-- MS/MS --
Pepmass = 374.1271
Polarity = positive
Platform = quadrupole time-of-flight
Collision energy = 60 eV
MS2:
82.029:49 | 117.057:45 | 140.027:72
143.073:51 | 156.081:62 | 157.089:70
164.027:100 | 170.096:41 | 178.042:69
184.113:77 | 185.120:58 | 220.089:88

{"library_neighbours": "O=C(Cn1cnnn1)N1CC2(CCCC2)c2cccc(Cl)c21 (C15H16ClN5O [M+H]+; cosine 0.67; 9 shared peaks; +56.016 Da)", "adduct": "[M+H]+", "neutral_mass": "373.1193", "formula": "C19H20ClN3O3", "fragments": "220.089 C13H15ClN+, 184.113 C13H14N+, 164.027 C9H7ClN+", "smiles": "Cn1c(=O)ccn(CC(=O)N2CC3(CCCC3)c3cccc(Cl)c32)c1=O"}
